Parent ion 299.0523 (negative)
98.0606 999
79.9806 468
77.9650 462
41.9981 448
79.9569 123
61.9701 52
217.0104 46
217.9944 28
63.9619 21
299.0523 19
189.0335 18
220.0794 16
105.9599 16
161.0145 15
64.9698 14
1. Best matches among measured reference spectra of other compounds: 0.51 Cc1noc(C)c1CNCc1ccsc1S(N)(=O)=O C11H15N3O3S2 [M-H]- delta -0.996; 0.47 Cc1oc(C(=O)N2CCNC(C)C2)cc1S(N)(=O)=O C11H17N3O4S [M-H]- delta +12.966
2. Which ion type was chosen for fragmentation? [M-H]-
3. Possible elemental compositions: C15H12F4S (0.0 ppm), C12H16N2O3S2 (-2.2 ppm), C13H17O4PS (+3.5 ppm); 30 CHNOPSFCl formulas within 5 ppm
4. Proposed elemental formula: C12H16N2O3S2
5. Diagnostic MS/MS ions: 41.9981 = cyanate
6. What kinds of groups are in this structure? amide, sulfonamide, thiophene
7. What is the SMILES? O=C(CC1CC1)NS(=O)(=O)N1CCc2sccc2C1
8. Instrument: Orbitrap ID-X
9. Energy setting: NCE 45%
